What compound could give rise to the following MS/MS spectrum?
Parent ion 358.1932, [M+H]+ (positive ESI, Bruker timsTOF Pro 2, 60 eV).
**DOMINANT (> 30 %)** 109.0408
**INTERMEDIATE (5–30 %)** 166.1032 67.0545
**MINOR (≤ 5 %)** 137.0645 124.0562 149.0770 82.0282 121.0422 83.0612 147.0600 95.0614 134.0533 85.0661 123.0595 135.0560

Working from [M+H]+: M = 358.1932 - 1.0073 = 357.1859 Da.
Of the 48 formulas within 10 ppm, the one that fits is C20H24FN3O2 (+1.9 ppm, RDBE 10).
Main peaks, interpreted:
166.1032 C10H13FN+, loss of C10H12N2O2
149.0770 C10H10F+, loss of C10H15N3O2
137.0645 C8H8FN+, loss of C12H17N2O2
67.0545 C5H7+, loss of C15H18FN3O2
Substructures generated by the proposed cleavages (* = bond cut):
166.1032 *NC1(Cc2ccc(F)cc2)CC1
149.0770 *C1(Cc2ccc(F)cc2)CC1
Spectrum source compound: c1(F)ccc(CC2(NC(=O)c3cnn(C4CCOCC4)c3C)CC2)cc1, C20H24FN3O2.
